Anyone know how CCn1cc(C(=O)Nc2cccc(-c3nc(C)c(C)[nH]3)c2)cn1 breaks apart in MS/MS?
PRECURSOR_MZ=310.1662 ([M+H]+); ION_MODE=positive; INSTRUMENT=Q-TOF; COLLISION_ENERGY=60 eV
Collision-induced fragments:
LARGE, >30% at m/z 95.025 [C4H3N2O+].
MEDIUM, 5-30% at m/z 123.056 [C6H7N2O+]; 160.100; 188.119 [C11H14N3+].
SMALL, <5% at m/z 156.069 [C10H8N2+]; 159.093 [C10H11N2+]; 186.103 [C11H12N3+]; 214.098 [C12H12N3O+].
